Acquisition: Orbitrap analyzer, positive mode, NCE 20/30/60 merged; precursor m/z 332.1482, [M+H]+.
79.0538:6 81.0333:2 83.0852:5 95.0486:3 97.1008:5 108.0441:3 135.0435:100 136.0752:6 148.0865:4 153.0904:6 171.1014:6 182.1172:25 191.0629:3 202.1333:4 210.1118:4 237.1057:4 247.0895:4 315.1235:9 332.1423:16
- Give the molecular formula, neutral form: C18H21NO5
- Annotate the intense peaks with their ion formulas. 210.1118 C11H16NO3+; 182.1172 C10H16NO2+; 153.0904 C9H13O2+; 136.0752 C8H10NO+; 135.0435 C8H7O2+; 97.1008 C7H13+; 83.0852 C6H11+; 79.0538 C6H7+
- SMILES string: CC12CCC(C(=O)NCc3ccc4c(c3)OCO4)(OC1=O)C2(C)C
